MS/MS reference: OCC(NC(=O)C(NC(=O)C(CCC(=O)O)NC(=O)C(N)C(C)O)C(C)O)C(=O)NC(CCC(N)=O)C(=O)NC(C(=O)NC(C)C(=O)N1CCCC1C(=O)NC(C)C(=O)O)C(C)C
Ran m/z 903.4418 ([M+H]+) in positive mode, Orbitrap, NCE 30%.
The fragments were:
{"mz": [101.071,187.108,216.098,231.098,299.134,314.133,317.146],
 "y": [0.62,0.86,0.66,1.00,0.31,0.30,0.36],
 "label": ["C4H9N2O+","C8H15N2O3+","C8H14N3O4+","C9H15N2O5+","","","C12H21N4O6+"]}
